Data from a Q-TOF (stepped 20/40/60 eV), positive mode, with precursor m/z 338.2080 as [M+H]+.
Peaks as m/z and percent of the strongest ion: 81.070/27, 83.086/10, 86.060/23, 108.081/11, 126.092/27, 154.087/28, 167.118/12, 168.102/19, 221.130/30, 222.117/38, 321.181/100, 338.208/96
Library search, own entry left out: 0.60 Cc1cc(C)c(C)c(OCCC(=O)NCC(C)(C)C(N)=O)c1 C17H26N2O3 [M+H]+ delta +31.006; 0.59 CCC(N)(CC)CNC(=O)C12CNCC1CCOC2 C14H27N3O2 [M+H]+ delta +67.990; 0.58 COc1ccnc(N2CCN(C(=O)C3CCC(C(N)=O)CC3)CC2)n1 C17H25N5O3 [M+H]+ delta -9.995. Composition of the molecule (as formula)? C17H27N3O4. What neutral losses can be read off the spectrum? H3N (ammonia) to 321.181. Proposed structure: NC(=O)C1CCCC(C(=O)NCC2(O)CN(C(=O)C3CCC3)C2)C1.
